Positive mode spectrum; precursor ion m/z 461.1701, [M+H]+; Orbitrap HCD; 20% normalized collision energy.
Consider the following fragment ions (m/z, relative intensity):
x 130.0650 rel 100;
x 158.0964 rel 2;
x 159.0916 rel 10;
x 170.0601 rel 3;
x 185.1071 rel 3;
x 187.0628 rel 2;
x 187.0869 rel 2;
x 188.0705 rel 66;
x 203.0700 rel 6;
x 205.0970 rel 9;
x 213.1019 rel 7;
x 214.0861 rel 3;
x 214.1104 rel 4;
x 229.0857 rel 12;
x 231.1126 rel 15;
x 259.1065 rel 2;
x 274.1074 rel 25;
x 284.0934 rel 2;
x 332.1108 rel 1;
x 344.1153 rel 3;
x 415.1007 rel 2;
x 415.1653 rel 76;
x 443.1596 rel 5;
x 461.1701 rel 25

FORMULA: C26H24N2O6
SMILES: OC(=O)C(Cc1c[nH]c2ccccc12)NC(=O)C(C)Oc1ccc2c3c(c(=O)oc2c1)CCC3
NAME: EiM07-17155
